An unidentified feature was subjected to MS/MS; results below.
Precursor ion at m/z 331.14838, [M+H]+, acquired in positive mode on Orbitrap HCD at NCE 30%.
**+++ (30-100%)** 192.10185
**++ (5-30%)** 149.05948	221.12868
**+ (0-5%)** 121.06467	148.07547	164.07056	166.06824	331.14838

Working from [M+H]+: M = 331.14838 - 1.0073 = 330.1411 Da.
Within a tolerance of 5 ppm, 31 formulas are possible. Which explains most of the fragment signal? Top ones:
C15H23FN2O3S -0.7 ppm, 100%
C18H22N2O2S +2.7 ppm, 100%
C8H20F2N8O2S +4.0 ppm, 99%
C14H22N2O7 -4.8 ppm, 99%
Tie-break: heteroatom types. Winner C18H22N2O2S (+2.7 ppm, RDBE 9); runner-up C15H23FN2O3S needs more element kinds.
Fragment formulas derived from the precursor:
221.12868 C12H17N2O2+, loss of C6H6S
192.10185 C11H14NO2+, loss of C7H9NS
164.07056 C9H10NO2+, loss of C9H13NS
149.05948 C9H9O2+, loss of C9H14N2S
Interpreted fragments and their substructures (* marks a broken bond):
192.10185 *CCNC(=O)c1ccccc1OCC
164.07056 *NC(=O)c1ccccc1OCC
149.05948 *C(=O)c1ccccc1OCC
Best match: CCOc1ccccc1C(=O)NCCN1CCc2sccc2C1 [C18H22N2O2S]
